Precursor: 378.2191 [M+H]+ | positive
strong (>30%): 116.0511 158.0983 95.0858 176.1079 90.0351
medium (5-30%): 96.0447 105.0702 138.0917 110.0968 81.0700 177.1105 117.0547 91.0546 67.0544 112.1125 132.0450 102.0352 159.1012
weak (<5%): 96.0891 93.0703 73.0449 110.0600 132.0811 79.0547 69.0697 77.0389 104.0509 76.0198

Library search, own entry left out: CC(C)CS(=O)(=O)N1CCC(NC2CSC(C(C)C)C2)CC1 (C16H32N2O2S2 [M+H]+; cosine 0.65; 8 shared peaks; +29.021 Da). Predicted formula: C20H28FN3O3. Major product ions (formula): 158.0983 C8H13FNO+; 138.0917 C8H12NO+; 116.0511 C5H7FNO+; 110.0968 C7H12N+; 96.0447 C5H6NO+; 95.0858 C7H11+; 91.0546 C7H7+; 81.0700 C6H9+. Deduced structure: CC1(F)CCCCN(C(=O)NC(C(=O)N2CCOCC2)c2ccccc2)C1. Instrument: Bruker timsTOF Pro 2. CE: 60 eV. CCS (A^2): 189.4.
